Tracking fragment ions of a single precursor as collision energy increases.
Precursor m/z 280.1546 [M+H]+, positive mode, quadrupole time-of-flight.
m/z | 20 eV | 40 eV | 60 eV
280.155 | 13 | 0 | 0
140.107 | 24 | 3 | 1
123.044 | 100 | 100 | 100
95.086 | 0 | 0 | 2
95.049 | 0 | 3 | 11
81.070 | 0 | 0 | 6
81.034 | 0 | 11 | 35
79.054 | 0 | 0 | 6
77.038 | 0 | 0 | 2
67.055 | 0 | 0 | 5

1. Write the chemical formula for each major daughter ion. 140.107 C8H14NO+; 123.044 C7H7O2+; 95.049 C6H7O+; 81.034 C5H5O+
2. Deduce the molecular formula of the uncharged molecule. C15H21NO4
3. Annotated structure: c1c(C)oc(C)c1C(=O)N1CCCCC1CCC(=O)O
4. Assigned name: 3-[1-(2,5-dimethylfuran-3-carbonyl)piperidin-2-yl]propanoic acid
